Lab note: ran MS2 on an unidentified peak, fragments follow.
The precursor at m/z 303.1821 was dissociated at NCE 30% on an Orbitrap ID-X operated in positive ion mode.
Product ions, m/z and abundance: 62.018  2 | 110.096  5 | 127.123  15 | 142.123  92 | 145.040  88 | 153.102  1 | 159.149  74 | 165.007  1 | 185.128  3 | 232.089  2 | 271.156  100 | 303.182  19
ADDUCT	[M+H]+
PRECURSOR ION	C16H23N4O2+
NEUTRAL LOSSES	CH4O (methanol) to 271.156
FORMULA	C16H22N4O2
RDBE	8
SMILES	COCC1(CNC(=O)c2c[nH]c3ncccc23)CCNCC1
